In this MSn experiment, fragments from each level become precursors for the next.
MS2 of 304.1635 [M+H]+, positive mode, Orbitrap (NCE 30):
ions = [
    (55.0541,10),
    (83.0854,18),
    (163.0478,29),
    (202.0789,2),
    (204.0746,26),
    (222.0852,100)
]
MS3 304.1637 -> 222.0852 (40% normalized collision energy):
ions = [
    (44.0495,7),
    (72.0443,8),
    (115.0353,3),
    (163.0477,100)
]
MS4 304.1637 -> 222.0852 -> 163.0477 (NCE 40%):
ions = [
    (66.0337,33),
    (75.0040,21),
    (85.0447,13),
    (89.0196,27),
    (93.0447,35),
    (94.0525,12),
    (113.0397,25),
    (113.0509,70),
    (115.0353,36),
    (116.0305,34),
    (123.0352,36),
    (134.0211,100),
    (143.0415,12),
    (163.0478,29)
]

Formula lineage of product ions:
C14H21F3N3O+ -(C6H10)-> C8H11F3N3O+ -(C2H5NO)-> C6H6F3N2+
1. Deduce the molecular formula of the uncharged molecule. C14H20F3N3O
2. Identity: N-cyclohexyl-N-methyl-2-[5-methyl-3-(trifluoromethyl)-1H-pyrazol-1-yl]acetamide
3. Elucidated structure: Cc1cc(C(F)(F)F)nn1CC(=O)N(C)C1CCCCC1
